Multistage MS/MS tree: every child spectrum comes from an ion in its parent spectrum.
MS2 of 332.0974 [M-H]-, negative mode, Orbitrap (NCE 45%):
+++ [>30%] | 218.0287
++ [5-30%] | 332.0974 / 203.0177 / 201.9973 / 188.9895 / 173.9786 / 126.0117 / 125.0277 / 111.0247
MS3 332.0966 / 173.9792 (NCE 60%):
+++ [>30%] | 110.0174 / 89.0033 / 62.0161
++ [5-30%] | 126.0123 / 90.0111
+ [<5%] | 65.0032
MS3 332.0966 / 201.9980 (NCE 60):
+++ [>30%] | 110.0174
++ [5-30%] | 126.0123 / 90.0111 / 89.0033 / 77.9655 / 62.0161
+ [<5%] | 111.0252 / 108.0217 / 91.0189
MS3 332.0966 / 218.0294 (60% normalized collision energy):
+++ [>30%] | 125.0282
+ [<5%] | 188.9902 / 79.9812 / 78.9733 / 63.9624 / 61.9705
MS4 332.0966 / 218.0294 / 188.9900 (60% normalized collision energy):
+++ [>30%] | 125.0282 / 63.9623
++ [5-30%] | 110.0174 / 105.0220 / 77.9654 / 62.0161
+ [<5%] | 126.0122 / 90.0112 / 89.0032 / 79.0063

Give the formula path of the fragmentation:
C14H19FNO5S-, minus C8H16NO2 gives C6H3FO3S-
C14H19FNO5S-, minus C7H14O2 gives C7H5FNO3S-
C14H19FNO5S-, minus C6H10O2 gives C8H9FNO3S-, minus C2H5 gives C6H4FNO3S-
{"formula": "C14H20FNO5S", "smiles": "CCOc1ccc(S(=O)(=O)NCC2(O)CCOCC2)cc1F"}
